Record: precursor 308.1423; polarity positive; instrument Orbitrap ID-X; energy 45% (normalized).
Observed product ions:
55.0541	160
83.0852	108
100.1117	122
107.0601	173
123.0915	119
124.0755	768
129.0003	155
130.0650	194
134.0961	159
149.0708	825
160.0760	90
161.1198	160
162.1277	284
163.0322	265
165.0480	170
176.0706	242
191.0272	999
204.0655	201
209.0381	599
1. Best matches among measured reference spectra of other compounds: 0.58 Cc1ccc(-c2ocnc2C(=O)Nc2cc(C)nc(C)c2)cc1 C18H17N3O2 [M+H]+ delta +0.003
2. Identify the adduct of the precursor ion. [M+H]+
3. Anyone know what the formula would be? C15H21N3O2S
4. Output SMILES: Cc1nc(-c2c[nH]c(C(=O)NC(C)(C)C(C)(C)O)c2)cs1
